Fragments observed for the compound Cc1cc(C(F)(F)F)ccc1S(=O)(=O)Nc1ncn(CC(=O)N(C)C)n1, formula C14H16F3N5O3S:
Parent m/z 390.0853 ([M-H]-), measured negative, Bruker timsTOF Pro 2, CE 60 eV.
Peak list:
Mass = 155.031 159.042 175.037 176.999 183.017 204.993 223.004 237.039 239.055 263.011 289.001 303.017
rel_int = 0.048 1.000 0.066 0.036 0.032 0.034 0.059 0.079 0.047 0.065 0.150 0.046
label = - [C8H6F3-] - [C7H4F3S-] - [C8H4F3OS-] [C8H6F3O2S-] - - - [C9H4F3N4O2S-] [C10H6F3N4O2S-]
CCS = 181.4
